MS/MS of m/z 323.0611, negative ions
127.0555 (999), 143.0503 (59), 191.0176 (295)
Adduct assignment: [M-H]-
Determine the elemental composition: C16H12N4O2S
Groups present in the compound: sulfonamide, benzene ring, pyridine
Structure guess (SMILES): c1ccc2c(S(=O)(=O)Nc3nnc4ccccn34)cccc2c1
Instrument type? Bruker timsTOF Pro 2
CE: 40 eV
Collision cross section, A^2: 172.9
